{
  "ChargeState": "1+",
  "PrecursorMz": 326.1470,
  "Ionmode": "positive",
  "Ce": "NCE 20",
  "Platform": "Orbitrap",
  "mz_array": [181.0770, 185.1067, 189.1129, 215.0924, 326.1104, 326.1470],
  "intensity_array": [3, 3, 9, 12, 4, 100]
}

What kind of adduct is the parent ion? [M+H]+
Write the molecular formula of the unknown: C16H18F3N3O
Translate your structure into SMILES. Cn1nccc1-c1ccc(CCNC(=O)CCC(F)(F)F)cc1
